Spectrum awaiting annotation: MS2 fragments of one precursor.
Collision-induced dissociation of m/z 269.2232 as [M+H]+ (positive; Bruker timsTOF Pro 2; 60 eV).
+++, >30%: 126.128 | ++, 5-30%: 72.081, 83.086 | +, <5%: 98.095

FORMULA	C15H28N2O2
SMILES	CC(C(=O)NC1CCC(O)CC1)N1CCCCCC1
NAME	2-(azepan-1-yl)-N-(4-hydroxycyclohexyl)propanamide
